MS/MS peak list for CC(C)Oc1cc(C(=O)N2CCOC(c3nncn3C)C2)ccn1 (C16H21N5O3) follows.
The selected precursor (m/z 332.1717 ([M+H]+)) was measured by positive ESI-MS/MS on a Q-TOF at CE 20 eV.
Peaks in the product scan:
332.1722 27 C16H22N5O3+
290.1254 100 C13H16N5O3+
207.0769 3 C10H11N2O3+
155.1187 6
